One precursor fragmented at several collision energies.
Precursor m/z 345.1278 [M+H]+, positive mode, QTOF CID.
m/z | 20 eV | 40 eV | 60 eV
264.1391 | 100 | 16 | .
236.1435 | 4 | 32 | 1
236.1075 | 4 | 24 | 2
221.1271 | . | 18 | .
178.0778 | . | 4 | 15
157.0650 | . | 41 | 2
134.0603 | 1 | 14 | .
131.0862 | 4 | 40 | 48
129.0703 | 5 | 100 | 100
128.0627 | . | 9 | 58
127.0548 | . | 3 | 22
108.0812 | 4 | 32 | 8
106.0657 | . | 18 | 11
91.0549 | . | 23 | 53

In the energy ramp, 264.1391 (C18H18NO+) starts as the base peak and 129.0703 (C10H9+) ends as it.
{"fragments": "264.1391 C18H18NO+, 236.1435 C17H18N+, 236.1075 C16H14NO+, 157.0650 C11H9O+, 134.0603 C8H8NO+, 131.0862 C10H11+, 129.0703 C10H9+, 128.0627 C10H8+", "formula": "C18H20N2O3S", "smiles": "C(=O)(Nc1cccc(CS(N)(=O)=O)c1)C1CCCc2ccccc21"}
